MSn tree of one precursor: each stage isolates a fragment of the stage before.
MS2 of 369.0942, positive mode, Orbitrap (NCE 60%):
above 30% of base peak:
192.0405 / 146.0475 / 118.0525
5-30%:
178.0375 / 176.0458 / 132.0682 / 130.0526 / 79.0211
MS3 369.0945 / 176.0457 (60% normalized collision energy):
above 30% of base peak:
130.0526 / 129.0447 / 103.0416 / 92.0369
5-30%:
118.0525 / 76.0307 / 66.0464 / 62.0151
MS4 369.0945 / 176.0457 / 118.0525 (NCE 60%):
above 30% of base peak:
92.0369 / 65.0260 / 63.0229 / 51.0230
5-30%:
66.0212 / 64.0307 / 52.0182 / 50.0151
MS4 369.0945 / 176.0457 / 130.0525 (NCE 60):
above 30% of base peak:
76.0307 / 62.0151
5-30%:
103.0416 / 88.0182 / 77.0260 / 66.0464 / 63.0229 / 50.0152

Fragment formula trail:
C16H13N6O5+, minus C8H7N3O3 gives C8H6N3O2+, minus CNO2 gives C7H6N2+
C16H13N6O5+, minus C8H7N3O3 gives C8H6N3O2+, minus NO2 gives C8H6N2+
Q: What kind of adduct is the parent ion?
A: [M+H]+
Q: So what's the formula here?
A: C16H12N6O5
Q: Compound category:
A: Benzimidazoles
Q: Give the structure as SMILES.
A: O=[N+]([O-])c1ccc2nc(COCc3nc4ccc([N+](=O)[O-])cc4[nH]3)[nH]c2c1
